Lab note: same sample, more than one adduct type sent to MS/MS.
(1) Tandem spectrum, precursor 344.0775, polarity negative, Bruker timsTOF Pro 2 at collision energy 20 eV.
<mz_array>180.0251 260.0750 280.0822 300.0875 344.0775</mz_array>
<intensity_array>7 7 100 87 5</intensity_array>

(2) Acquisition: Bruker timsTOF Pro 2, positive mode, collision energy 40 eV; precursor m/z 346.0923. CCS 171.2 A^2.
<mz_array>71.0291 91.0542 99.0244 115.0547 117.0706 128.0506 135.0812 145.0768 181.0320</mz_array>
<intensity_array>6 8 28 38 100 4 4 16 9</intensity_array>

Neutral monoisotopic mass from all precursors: 345.0848 from 344.0775 as [M-H]-; 345.0850 from 346.0923 as [M+H]+.
1. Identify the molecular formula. C15H17F2NO4S
2. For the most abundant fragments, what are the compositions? from the [M-H]- precursor, 300.0875 C14H16F2NO2S-; 260.0750 C14H14NO2S-
3. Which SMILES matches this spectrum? O=C(O)C1CN(S(=O)(=O)c2ccc3c(c2)CCC3)CCC1(F)F
